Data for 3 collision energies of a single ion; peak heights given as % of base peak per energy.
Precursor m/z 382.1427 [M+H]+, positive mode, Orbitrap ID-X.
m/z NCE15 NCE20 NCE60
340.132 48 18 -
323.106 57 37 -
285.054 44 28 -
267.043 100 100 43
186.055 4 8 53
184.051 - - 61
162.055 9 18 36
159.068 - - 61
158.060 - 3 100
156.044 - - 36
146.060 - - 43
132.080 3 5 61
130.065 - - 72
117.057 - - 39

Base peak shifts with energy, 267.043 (C11H11N2O4S+) first, then 158.060 (C10H8NO+) at the top of the ramp.
FRAGMENTS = 340.132 C15H22N3O4S+, 323.106 C15H19N2O4S+, 267.043 C11H11N2O4S+, 186.055 C11H8NO2+, 159.068 C10H9NO+, 158.060 C10H8NO+, 156.044 C10H6NO+
FORMULA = C17H23N3O5S
NAME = N-{4-[3-(TERT-BUTYLSULFAMOYL)-4-METHOXYPHENYL]-3-METHYL-1,2-OXAZOL-5-YL}ACETAMIDE
SMILES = COc1ccc(-c2c(C)noc2NC(C)=O)cc1S(=O)(=O)NC(C)(C)C
